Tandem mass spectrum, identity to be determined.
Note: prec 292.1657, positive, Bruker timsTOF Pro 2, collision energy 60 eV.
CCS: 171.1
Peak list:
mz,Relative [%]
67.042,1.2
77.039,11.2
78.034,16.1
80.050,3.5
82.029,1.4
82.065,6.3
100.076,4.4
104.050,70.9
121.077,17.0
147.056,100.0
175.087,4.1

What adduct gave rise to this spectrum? [M+H]+
What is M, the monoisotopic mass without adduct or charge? 291.1583
Calculated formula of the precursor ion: C15H22N3O3+
What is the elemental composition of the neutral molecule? C15H21N3O3
SMILES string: O=C(Nc1ccc(C2CCC2)cn1)N1CC(O)CC1CO
Name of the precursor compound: (2S,4S)-N-(5-cyclobutylpyridin-2-yl)-4-hydroxy-2-(hydroxymethyl)pyrrolidine-1-carboxamide
